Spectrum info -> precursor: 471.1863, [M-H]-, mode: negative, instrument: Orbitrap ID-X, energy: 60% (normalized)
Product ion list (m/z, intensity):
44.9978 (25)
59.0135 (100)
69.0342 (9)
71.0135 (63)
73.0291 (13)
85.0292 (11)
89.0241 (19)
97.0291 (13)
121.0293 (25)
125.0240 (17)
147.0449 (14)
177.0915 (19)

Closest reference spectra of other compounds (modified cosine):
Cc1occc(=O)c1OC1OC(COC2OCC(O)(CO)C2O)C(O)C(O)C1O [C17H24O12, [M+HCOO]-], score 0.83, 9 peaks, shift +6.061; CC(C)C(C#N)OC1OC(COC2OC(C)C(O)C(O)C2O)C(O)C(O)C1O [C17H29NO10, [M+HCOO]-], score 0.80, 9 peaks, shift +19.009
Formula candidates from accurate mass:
C20H35Cl2F5O2 (+0.3 ppm), C19H29F5N4O2S (+0.9 ppm), C22H32O11 (-1.9 ppm); 125 CHNOPSFCl formulas within 5 ppm
Based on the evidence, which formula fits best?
C22H32O11
Predicted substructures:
phenol; alcohol; glycoside; benzene ring; prenyl
Structure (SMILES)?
C1(COC2OCC(O)(CO)C2O)OC(Oc2ccc(O)c(CC=C(C)C)c2)C(O)C(O)C1O
